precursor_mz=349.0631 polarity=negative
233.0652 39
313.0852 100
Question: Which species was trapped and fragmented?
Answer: [M+Cl]-
Question: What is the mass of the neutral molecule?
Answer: 314.0934
Question: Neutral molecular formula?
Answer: C16H15ClN4O
Question: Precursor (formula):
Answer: C16H15Cl2N4O-
Question: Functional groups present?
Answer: amide, benzene ring, indole, pyrazole, aryl chloride
Question: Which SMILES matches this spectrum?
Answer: c1ccc2cc(C(=O)N3CC(Cn4cc(Cl)cn4)C3)[nH]c2c1
Question: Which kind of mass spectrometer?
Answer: Orbitrap ID-X
Question: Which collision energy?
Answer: NCE 15
